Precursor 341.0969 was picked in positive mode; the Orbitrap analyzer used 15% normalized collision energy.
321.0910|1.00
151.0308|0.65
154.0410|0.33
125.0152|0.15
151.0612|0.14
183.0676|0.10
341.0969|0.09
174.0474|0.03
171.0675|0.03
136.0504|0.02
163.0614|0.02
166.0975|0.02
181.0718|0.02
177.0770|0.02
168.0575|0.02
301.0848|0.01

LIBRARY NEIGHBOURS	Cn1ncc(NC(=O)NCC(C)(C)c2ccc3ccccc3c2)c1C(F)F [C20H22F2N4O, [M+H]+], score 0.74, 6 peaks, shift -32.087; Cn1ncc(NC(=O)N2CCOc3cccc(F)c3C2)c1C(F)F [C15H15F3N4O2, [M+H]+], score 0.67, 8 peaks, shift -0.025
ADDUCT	[M+H]+
CANDIDATE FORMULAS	C15H15ClF2N4O (-1.8 ppm), C7H17Cl2F3N8 (-2.7 ppm), C10H13ClN10O2 (-4.5 ppm); 51 CHNOPSFCl formulas within 5 ppm
FORMULA	C15H15ClF2N4O
FRAGMENTS	321.0910 C15H15ClFN4O+; 154.0410 C6H5FN3O+; 151.0308 C9H8Cl+
GROUPS	urea, benzene ring, pyrazole, aryl chloride
SMILES	Cn1ncc(NC(=O)N2CC(c3ccc(Cl)cc3)C2)c1C(F)F
